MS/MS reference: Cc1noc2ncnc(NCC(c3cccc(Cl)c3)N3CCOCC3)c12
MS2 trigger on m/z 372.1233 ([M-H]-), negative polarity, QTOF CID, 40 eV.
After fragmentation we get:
122.0341 45 C5H4N3O-
149.0462 852 C6H5N4O-
150.0524 504
152.0264 999 C8H7ClN-
161.0042 130 C9H4ClN-
161.0468 953 C7H5N4O-
170.0757 69 C9H13ClN-
221.1161 123
Collision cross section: 196.1
